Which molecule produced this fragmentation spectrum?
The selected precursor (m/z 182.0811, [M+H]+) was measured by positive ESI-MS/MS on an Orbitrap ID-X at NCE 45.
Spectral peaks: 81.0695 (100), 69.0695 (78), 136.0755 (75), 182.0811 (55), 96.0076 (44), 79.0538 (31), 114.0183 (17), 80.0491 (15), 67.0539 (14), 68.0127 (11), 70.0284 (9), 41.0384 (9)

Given [M+H]+, one obtains M = 182.0811 - 1.0073 = 181.0738 Da.
Q: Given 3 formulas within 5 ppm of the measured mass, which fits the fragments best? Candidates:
C9H11NO3 -0.4 ppm, 100%
C7H13F2NS +0.8 ppm, 54%
C4H12ClN5O +4.3 ppm, 2%
Peak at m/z 136.0755: consistent with C8H10NO+ from C9H11NO3, impossible for C7H13F2NS.
Fragment-based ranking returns C9H11NO3; error = -0.4 ppm, RDBE = 5.
Explaining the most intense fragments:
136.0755 C8H10NO+, loss of formic acid (or H2O + CO) (CH2O2)
114.0183 C4H4NO3+, loss of C5H8
96.0076 C4H2NO2+, loss of C5H10O
80.0491 C5H6N+, loss of C4H6O3
69.0695 C5H9+, loss of C4H3NO3
Pieces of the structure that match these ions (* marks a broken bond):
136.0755 *c1coc(C2CCCC2)n1
114.0183 *c1nc(C(=O)O)co1
96.0076 *C(=O)c1coc(*)n1
69.0695 *C1CCCC1
Annotation: O=C(O)c1coc(C2CCCC2)n1, C9H11NO3
